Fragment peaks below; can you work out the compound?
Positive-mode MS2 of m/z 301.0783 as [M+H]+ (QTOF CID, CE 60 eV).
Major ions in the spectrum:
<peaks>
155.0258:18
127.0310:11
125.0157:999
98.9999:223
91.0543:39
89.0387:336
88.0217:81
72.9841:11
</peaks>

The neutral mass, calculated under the [M+H]+ assumption, is 301.0783 - 1.0073 = 300.0710 Da.
Neutral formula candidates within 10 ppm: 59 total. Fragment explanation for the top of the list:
C11H16N4O2S2 -1.5 ppm, 100%
C9H10F2N8S -2.3 ppm, 100%
C13H17ClN2O2S +3.7 ppm, 100%
Spectrum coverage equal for C13H17ClN2O2S and C11H16N4O2S2. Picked C13H17ClN2O2S, +3.7 ppm, RDBE 6.
Explaining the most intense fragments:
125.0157 C7H6Cl+, loss of C6H12N2O2S; chlorobenzyl
98.9999 C5H4Cl+, loss of C8H14N2O2S
91.0543 C7H7+, loss of C6H11ClN2O2S; benzyl/tropylium
89.0387 C7H5+, loss of C6H13ClN2O2S
88.0217 C3H6NS+, loss of C10H12ClNO2
Conclusion: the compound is CN(Cc1cc(Cl)ccc1OC)C(=O)C1CSCN1, formula C13H17ClN2O2S.
